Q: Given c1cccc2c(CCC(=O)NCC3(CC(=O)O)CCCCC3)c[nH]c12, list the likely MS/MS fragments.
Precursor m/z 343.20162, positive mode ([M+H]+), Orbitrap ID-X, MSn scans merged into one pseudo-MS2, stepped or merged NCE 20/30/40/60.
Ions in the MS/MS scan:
67.05407   18 (C5H7+)
77.03843   22 (C6H5+)
95.04900   16 (C6H7O+)
95.08537   23 (C7H11+)
103.05406   16 (C8H7+)
130.06490   85 (C9H8N+)
154.12246   100 (C9H16NO+)
172.07557   52 (C11H10NO+)
